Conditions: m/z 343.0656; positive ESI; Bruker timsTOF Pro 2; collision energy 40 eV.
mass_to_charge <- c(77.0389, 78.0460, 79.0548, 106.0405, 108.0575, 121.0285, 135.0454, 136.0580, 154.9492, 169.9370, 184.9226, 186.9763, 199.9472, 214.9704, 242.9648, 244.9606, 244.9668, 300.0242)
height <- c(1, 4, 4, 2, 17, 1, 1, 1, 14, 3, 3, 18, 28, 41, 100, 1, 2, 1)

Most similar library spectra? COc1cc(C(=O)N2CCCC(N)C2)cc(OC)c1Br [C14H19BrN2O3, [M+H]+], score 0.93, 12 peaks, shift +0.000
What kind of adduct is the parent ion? [M+H]+
Elemental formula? C14H19BrN2O3
Key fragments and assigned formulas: 242.9648 C9H8BrO3+; 214.9704 C8H8BrO2+; 199.9472 C7H5BrO2+; 186.9763 C7H8BrO+; 169.9370 C6H3BrO+; 154.9492 C6H4Br+; 108.0575 C7H8O+
Which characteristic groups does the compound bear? amide; methoxy; secondary amine; benzene ring; aryl bromide
Q: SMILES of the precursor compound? COc1cc(C(=O)N2CCCNCC2)cc(OC)c1Br
